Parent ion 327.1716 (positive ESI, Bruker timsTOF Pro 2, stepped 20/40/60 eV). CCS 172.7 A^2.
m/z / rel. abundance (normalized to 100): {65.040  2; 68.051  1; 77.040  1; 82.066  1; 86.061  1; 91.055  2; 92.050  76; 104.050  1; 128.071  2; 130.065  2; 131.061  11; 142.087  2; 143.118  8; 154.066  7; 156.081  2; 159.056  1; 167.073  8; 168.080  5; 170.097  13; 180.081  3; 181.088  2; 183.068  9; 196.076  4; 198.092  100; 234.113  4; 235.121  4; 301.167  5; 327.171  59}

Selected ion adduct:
[M+H]+
Which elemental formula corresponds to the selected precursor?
C19H23N2O3+
What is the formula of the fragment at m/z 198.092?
C13H12NO+
Going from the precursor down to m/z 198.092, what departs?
C6H11NO2
Anyone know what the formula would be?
C19H22N2O3
Give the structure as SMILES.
O=C(O)C1CCN(Cc2ccccc2OCc2cccnc2)CC1
